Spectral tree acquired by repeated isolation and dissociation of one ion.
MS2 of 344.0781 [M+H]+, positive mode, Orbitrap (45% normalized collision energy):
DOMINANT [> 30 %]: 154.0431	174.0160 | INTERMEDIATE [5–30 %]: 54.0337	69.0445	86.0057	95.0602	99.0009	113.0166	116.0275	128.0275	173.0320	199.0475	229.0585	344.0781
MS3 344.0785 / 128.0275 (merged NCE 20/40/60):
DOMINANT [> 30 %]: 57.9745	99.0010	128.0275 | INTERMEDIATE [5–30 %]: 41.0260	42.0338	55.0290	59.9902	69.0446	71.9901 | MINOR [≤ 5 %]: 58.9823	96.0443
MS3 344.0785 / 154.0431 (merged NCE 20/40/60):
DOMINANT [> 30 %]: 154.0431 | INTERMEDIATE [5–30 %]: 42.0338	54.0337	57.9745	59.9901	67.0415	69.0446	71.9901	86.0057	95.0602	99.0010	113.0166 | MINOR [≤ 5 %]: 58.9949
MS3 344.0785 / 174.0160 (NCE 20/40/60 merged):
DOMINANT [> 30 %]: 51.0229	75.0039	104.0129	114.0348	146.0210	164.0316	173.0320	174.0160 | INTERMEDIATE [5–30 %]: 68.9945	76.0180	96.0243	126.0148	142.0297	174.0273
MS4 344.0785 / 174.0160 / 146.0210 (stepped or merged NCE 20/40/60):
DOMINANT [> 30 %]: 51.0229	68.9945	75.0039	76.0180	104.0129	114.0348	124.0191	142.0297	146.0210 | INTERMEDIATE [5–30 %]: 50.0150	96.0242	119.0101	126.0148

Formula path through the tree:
C13H13F3N5OS+, minus C9H7F3N2O gives C4H6N3S+
C13H13F3N5OS+, minus C7H5F3N2O gives C6H8N3S+
C13H13F3N5OS+, minus C6H10N4S gives C7H3F3NO+, minus CO gives C6H3F3N+
Question: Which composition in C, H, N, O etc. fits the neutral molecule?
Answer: C13H12F3N5OS
Question: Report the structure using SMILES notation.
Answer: Cc1nnc(N2CC(NC(=O)c3ccc(C(F)(F)F)nc3)C2)s1
